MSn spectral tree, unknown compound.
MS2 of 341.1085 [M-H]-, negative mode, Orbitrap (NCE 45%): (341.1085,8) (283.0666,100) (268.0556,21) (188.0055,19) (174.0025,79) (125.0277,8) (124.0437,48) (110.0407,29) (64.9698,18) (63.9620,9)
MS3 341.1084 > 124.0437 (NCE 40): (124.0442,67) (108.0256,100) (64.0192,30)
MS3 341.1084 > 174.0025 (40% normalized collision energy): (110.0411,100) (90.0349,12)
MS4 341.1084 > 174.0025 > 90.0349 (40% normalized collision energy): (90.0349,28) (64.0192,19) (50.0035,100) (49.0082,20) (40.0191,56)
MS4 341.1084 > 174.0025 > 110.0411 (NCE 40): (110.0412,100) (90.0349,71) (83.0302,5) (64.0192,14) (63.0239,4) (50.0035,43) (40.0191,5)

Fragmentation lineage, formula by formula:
C14H18FN4O3S- -(C11H8FN3O)-> C3H10NO2S-
C14H18FN4O3S- -(C5H14FN3O2)-> C9H4NOS- -(C3OS)-> C6H4N-
FORMULA	C14H19FN4O3S
SMILES	CC(CO)NS(=O)(=O)c1cc(F)ccc1NCc1ccn(C)n1
